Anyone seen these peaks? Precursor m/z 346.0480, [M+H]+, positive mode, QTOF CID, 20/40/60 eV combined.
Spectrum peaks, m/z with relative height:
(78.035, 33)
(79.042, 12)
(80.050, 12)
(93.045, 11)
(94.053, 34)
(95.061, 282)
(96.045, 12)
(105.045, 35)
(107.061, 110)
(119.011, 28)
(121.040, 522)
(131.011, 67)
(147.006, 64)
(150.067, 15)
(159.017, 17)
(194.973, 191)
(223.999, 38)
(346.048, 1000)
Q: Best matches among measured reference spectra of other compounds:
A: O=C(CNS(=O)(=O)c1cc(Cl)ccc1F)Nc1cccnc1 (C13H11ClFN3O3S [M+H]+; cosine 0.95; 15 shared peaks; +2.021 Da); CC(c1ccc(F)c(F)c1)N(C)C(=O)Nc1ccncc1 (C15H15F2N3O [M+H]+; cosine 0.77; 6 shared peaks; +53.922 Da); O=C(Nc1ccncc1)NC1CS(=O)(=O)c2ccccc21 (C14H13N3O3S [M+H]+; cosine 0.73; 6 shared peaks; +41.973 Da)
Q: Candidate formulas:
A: C13H13FNO7P (-1.9 ppm), C15H11N3O5S (-3.5 ppm), C13H10F3N3O3S (+3.6 ppm); 112 CHNOPSFCl formulas within 10 ppm
Q: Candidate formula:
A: C13H10F3N3O3S
Q: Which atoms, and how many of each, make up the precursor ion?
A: C13H11F3N3O3S+
Q: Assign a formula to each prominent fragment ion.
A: 223.999 C7H5F3NO2S+; 194.973 C6H2F3O2S+; 131.011 C6H2F3+; 121.040 C6H5N2O+; 94.053 C5H6N2+
Q: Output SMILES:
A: O=C(CNS(=O)(=O)c1cc(F)c(F)cc1F)Nc1cccnc1
